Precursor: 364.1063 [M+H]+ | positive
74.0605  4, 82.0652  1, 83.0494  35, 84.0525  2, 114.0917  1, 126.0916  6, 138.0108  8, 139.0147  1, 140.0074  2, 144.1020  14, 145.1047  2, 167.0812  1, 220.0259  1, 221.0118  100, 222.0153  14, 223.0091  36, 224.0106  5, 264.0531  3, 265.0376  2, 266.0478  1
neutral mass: 363.0986
formula: C17H18ClN3O4
fragments: 221.0118 C10H6ClN2O2+, 144.1020 C7H14NO2+, 126.0916 C7H12NO+, 83.0494 C5H7O+, 74.0605 C3H8NO+
smiles: c1cc(Cl)ccc1-n1cc(O)c(C(=O)N2CCOC3(CCOC3)C2)n1
instrument: Bruker timsTOF Pro 2
collision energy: 40 eV
ccs: 181.6
